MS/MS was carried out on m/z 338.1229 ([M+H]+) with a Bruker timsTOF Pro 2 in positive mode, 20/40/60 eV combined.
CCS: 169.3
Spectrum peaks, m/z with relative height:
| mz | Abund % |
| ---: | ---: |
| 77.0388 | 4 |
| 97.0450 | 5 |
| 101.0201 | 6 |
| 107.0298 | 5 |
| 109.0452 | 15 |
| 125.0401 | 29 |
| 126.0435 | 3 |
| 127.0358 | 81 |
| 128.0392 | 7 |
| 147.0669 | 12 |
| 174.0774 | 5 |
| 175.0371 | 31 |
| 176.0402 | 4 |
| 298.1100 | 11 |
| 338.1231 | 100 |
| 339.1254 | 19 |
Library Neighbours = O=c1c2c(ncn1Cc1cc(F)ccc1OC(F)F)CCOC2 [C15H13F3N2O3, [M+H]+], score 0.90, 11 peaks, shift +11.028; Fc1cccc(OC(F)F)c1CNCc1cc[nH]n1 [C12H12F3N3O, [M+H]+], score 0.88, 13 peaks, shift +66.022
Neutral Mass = 337.1150
Formula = C15H14F3N5O
Precursor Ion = C15H15F3N5O+
Fragments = 298.1100 C15H13FN5O+; 175.0371 C8H6F3O+; 174.0774 C8H8N5+; 147.0669 C7H7N4+; 127.0358 C7H5F2+; 125.0401 C7H6FO+; 109.0452 C7H6F+; 97.0450 C6H6F+
Name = N-{[2-(difluoromethoxy)-6-fluorophenyl]methyl}-1,6-dimethyl-1H-pyrazolo[3,4-d]pyrimidin-4-amine
Smiles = Cc1nc(NCc2c(F)cccc2OC(F)F)c2cnn(C)c2n1
